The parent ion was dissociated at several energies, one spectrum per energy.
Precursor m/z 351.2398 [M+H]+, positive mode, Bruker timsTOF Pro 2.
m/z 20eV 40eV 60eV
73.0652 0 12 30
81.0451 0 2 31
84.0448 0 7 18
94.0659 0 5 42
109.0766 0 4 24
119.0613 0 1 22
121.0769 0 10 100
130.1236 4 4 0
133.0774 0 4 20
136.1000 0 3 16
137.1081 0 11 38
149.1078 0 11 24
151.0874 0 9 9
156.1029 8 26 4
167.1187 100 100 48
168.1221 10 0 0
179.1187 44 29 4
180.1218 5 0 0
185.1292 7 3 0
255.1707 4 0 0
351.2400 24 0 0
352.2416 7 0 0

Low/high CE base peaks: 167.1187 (C9H15N2O+) / 121.0769 (C7H9N2+).
- MS2 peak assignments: 179.1187 C10H15N2O+, 167.1187 C9H15N2O+, 156.1029 C8H14NO2+, 149.1078 C9H13N2+, 137.1081 C8H13N2+, 136.1000 C8H12N2+, 133.0774 C8H9N2+, 121.0769 C7H9N2+
- Determine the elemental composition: C18H30N4O3
- What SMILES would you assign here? CCn1nccc1C1OCCC1CNC(=O)N1CC(C)OC(C)(C)C1
